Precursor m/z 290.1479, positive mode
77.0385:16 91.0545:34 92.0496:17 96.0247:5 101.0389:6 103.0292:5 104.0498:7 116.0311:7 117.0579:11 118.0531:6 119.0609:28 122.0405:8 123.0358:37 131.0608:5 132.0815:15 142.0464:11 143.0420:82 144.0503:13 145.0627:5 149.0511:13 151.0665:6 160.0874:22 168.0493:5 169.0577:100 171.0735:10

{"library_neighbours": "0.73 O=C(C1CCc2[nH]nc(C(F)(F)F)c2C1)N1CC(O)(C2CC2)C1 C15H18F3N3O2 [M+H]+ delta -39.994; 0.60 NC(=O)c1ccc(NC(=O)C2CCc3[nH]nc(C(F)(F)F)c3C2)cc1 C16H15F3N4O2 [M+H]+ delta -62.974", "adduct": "[M+H]+", "neutral_mass": "289.1402", "formula": "C13H18F3N3O", "fragments": "169.0577 C8H7F2N2+; 143.0420 C6H5F2N2+; 123.0358 C6H4FN2+", "smiles": "FC(F)(F)c1n[nH]c2c1CC(C(=O)N(C)C(C)C)CC2", "instrument": "Bruker timsTOF Pro 2", "collision_energy": "60 eV", "ccs": "161.8"}
